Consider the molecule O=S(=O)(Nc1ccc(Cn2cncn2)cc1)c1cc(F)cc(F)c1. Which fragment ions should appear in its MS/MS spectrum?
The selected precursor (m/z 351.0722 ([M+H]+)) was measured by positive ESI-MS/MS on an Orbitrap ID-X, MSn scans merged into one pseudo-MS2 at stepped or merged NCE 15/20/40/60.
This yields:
63.0228 (22)
78.0463 (16)
105.0572 (14)
111.0239 (8)
131.0301 (24)
141.0257 (60)
176.9816 (19) = C6H3F2O2S+
282.0394 (100) = C13H10F2NO2S+
